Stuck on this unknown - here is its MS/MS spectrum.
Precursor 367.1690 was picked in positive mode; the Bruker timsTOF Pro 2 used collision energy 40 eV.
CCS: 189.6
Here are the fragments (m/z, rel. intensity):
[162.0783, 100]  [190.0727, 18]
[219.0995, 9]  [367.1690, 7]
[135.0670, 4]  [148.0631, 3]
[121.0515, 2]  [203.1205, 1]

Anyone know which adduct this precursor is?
[M+H]+
Assigned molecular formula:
C19H19FN6O
Compound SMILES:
CN(CC(=O)N1CC=C(c2ccccc2F)CC1)c1ncnc2nc[nH]c12
